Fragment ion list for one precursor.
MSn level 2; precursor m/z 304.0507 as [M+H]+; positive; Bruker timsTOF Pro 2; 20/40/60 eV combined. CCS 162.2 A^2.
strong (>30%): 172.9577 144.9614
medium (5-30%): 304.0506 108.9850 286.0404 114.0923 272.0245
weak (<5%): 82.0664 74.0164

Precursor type [M+H]+; M(neutral) = 304.0507 - 1.0073 = 303.0434 Da.
10 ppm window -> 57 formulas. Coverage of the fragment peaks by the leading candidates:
C7H12F2N3O6P +0.8 ppm, 100%
C13H15Cl2NO3 +1.7 ppm, 100%
C12H15ClNO4P +2.3 ppm, 100%
C10H14N3O4PS -2.8 ppm, 100%
C11H14ClN3O3S -3.4 ppm, 100%
Result: C13H15Cl2NO3 (+1.7 ppm, RDBE 6). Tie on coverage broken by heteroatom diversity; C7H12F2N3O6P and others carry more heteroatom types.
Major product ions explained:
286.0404 C13H14Cl2NO2+, loss of water (H2O)
172.9577 C7H3Cl2O+, loss of C6H13NO2
144.9614 C6H3Cl2+, loss of C7H13NO3
114.0923 C6H12NO+, loss of C7H4Cl2O2
108.9850 C6H2Cl+, loss of C7H14ClNO3
The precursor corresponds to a C13H15Cl2NO3 species with structure COC1CC(CO)N(C(=O)c2cc(Cl)ccc2Cl)C1.
